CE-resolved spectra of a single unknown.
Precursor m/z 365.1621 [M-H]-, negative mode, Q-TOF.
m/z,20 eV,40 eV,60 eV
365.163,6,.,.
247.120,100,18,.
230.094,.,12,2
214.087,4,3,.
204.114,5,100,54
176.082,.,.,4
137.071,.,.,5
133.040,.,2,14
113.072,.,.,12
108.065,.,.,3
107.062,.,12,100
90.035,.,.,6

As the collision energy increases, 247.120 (C12H15N4O2-) gives way to 107.062 (C6H7N2-) as the dominant ion.
fragments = 247.120 C12H15N4O2-; 230.094 C12H12N3O2-; 204.114 C11H14N3O-; 133.040 C7H5N2O-; 113.072 C5H9N2O-; 107.062 C6H7N2-
formula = C20H22N4O3
smiles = c1(NC(N)=O)cccc(NC(=O)C2CCCN2C(=O)Cc2ccccc2)c1
